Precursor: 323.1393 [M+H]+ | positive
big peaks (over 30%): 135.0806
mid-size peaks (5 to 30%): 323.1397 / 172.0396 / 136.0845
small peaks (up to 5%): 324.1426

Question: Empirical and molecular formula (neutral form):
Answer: C19H18N2O3
Question: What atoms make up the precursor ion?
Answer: C19H19N2O3+
Question: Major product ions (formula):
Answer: 172.0396 C10H6NO2+; 135.0806 C9H11O+
Question: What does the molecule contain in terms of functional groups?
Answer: amide; methoxy; benzene ring; pyridine
Question: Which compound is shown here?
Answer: N-[(4-methoxy-3-methylphenyl)methyl]-1-oxo-1,2-dihydroisoquinoline-4-carboxamide
Question: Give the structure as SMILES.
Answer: COc1ccc(CNC(=O)c2c[nH]c(=O)c3ccccc23)cc1C
Question: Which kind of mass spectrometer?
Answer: Bruker timsTOF Pro 2
Question: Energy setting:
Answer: 20 eV
Question: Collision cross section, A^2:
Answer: 183.9
